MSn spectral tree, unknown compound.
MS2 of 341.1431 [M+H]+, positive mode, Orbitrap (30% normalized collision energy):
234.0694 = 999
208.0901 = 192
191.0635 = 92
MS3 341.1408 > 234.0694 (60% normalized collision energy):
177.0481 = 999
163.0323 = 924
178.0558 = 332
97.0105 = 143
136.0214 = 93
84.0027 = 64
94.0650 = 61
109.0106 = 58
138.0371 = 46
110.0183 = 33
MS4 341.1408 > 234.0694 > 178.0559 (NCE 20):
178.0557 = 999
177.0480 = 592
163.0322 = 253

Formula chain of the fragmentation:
C18H21N4OS+ -(C7H9N)-> C11H12N3OS+ -(C2H2NO)-> C9H10N2S+
Formula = C18H20N4OS
Smiles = Cc1ccccc1NC(=O)NCCc1nc(-c2cccs2)cn1C
